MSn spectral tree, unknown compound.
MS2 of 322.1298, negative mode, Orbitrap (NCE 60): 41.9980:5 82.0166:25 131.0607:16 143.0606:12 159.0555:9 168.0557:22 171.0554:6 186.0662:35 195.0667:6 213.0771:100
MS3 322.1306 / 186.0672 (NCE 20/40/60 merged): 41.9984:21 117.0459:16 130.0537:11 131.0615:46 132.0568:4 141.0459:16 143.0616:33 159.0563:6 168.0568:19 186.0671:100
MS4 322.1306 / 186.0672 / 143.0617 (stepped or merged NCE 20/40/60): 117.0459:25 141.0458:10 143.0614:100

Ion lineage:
C17H16N5O2-, minus C7H8N2O gives C10H8N3O-, minus CHNO gives C9H7N2-
Question: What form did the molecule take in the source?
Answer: [M-H]-
Question: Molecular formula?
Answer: C17H17N5O2
Question: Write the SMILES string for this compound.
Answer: Cc1noc(C)c1CN1CC(O)=C(c2nc3ccccc3[nH]2)C1=N
